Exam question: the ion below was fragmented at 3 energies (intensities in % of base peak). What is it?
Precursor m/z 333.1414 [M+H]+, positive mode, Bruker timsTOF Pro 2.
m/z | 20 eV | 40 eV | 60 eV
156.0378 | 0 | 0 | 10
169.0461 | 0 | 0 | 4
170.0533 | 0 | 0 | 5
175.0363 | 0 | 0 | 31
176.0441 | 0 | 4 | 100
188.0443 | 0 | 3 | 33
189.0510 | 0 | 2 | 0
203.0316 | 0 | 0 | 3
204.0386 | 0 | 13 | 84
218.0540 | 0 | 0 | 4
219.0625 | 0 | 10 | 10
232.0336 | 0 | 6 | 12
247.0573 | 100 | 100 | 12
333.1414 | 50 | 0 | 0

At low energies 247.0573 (C14H9F2O2+) dominates the spectrum; 176.0441 (C11H6F2+) does so at high energies.
Q: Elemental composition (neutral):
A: C18H18F2N2O2
Q: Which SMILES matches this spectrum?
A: COc1ccc(-c2ccc(C(=O)N3CCC(N)C3)c(F)c2)c(F)c1
